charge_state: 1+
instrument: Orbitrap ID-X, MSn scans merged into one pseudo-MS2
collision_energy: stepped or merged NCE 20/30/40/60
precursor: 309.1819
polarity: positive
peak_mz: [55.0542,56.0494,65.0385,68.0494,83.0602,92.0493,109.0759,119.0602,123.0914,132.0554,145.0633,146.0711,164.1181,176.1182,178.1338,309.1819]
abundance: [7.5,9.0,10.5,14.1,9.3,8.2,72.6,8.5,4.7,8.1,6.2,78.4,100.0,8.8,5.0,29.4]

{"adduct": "[M+H]+", "formula": "C17H20N6", "smiles": "Cn1cncc1C1CCN(Cc2ccnc3nccnc23)CC1"}
